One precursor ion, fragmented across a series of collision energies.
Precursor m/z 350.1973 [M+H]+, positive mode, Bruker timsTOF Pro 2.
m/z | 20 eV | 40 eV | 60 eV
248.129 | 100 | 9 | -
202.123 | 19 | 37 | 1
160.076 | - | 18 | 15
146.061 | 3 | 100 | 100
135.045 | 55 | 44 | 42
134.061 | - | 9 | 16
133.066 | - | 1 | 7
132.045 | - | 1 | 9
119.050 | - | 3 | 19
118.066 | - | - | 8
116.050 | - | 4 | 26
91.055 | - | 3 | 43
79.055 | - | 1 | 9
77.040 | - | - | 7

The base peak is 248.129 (C14H18NO3+) when the collision energy is low and 146.061 (C9H8NO+) when it is high.
Fragments: 248.129 C14H18NO3+; 202.123 C13H16NO+; 160.076 C10H10NO+; 146.061 C9H8NO+; 135.045 C8H7O2+; 134.061 C8H8NO+; 119.050 C8H7O+; 116.050 C8H6N+
Formula: C19H27NO5
Name: (2R)-4-methyl-2-({2-[(oxan-4-yloxy)methyl]phenyl}formamido)pentanoic acid
Smiles: CC(C)CC(NC(=O)c1ccccc1COC1CCOCC1)C(=O)O
